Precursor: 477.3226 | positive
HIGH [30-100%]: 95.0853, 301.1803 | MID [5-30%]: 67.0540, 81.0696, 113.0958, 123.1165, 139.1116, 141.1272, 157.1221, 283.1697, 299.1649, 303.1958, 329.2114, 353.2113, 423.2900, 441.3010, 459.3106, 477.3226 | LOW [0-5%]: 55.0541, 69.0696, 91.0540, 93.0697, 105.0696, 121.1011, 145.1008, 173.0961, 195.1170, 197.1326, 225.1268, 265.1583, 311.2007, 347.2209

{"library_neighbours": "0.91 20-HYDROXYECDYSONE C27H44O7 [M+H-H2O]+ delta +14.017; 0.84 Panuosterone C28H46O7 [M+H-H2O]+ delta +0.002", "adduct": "[M+H-H2O]+", "formula": "C28H46O7", "precursor_ion": "C28H45O6+", "fragments": "301.1803 C19H25O3+, 113.0958 C7H13O+, 95.0853 C7H11+", "np_class": "Terpenoids; Steroids", "smiles": "CC(O)(C(O)CC(C)C(C)(C)O)C1CCC2(O)C3=CC(=O)C4CC(O)C(O)CC4(C)C3CCC12C", "name": "Makisteron-A", "reported_from": "Taxus cuspidata, Rhaponticum carthamoides, Tinospora hainanensis and others", "instrument": "Orbitrap ID-X", "collision_energy": "merged NCE 20/30/60"}
